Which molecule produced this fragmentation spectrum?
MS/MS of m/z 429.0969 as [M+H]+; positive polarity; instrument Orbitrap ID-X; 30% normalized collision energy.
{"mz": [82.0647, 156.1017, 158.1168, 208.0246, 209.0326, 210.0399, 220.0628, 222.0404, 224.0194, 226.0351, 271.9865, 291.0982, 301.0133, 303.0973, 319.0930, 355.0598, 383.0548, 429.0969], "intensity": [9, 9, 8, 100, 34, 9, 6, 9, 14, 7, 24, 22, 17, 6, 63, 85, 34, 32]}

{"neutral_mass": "428.0898", "fragments": "383.0548 C16H19N2O3S3+; 355.0598 C15H19N2O2S3+; 208.0246 C10H10NS2+", "neutral_losses": "C2H6O (ethanol) to 383.0548", "formula": "C18H24N2O4S3", "rdbe": "8", "class": "Piperidines / Piperidinecarboxylic acids and derivatives", "name": "ETHYL 1-{[5-(4,5-DIMETHYL-1,3-THIAZOL-2-YL)-2-METHYLTHIOPHEN-3-YL]SULFONYL}PIPERIDINE-3-CARBOXYLATE", "smiles": "CCOC(=O)C1CCCN(S(=O)(=O)c2cc(-c3nc(C)c(C)s3)sc2C)C1"}
